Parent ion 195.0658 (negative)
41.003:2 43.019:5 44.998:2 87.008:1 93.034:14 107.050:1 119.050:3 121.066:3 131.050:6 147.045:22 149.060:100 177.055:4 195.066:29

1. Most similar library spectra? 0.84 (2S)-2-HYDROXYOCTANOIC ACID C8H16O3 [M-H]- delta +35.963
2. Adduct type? [M-H]-
3. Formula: C10H12O4
4. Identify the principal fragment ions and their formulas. 177.055 C10H9O3-; 149.060 C9H9O2-; 131.050 C9H7O-; 93.034 C6H5O-; 43.019 C2H3O-
5. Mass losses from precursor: H2O (water) to 177.055, CH2O2 (formic acid (or H2O + CO)) to 149.060
6. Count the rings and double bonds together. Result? 5
7. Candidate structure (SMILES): O=C(O)C(O)CCc1ccc(O)cc1
8. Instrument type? Orbitrap ID-X
9. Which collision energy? NCE 30
